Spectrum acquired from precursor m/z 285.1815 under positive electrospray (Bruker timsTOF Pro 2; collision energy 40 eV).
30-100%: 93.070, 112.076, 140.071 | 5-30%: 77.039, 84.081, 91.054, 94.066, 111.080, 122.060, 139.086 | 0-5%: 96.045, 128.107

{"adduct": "[M+H]+", "formula": "C14H24N2O4", "smiles": "CC(C)CC(CNC(=O)C1CCN(C)C(=O)C1)C(=O)O"}
